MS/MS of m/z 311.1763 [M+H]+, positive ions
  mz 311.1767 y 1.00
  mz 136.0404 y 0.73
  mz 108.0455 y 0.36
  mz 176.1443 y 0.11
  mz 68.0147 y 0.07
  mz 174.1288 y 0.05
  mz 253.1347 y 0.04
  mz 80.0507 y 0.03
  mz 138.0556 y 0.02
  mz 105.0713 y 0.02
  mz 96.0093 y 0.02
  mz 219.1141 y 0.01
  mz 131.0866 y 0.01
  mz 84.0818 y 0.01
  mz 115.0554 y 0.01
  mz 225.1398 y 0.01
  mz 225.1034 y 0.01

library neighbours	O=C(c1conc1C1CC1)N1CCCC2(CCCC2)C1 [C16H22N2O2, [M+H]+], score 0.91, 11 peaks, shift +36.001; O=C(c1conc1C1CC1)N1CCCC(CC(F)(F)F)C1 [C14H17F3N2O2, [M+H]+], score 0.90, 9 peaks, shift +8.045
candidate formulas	C16H23FN2O3 (-0.8 ppm), C19H22N2O2 (+2.9 ppm), C9H23FN8OS (-3.0 ppm), C13H27ClN2O4 (+10.0 ppm); 25 CHNOPSFCl formulas within 10 ppm
formula	C19H22N2O2
smiles	C1CC(c2ccccc2C)CCN1C(=O)c1conc1C1CC1
instrument	Bruker timsTOF Pro 2
collision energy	20/40/60 eV combined
ccs	179.4
